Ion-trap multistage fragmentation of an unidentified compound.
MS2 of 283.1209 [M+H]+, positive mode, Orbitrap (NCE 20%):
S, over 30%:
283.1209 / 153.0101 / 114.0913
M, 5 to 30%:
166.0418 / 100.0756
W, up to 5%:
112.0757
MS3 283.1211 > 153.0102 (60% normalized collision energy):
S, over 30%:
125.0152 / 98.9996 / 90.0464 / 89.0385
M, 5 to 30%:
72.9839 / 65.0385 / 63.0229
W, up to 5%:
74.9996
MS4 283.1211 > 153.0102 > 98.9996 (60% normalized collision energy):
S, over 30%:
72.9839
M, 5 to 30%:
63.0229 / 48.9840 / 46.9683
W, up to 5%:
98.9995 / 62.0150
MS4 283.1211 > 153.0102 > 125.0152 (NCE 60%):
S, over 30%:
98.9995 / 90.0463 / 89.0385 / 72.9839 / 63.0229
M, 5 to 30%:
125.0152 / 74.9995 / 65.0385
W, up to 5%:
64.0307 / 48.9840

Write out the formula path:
C14H20ClN2O2+ -(C6H14N2O)-> C8H6ClO+ -(C3H2O)-> C5H4Cl+
C14H20ClN2O2+ -(C6H14N2O)-> C8H6ClO+ -(CO)-> C7H6Cl+
Question: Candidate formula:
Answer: C14H19ClN2O2
Question: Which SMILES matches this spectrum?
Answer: Cc1ccc(C(=O)NCC2CN(C)CCO2)cc1Cl
